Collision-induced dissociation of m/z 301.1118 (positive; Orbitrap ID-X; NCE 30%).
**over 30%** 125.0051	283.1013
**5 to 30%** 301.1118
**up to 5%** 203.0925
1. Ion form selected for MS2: [M+H]+
2. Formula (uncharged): C15H16N4OS
3. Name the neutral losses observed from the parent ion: H2O (water) to 283.1013
4. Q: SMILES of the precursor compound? Cc1ccsc1C(=O)Nc1cccn2nc(C(C)C)nc12
5. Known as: 3-METHYL-N-[2-(PROPAN-2-YL)-[1,2,4]TRIAZOLO[1,5-A]PYRIDIN-8-YL]THIOPHENE-2-CARBOXAMIDE
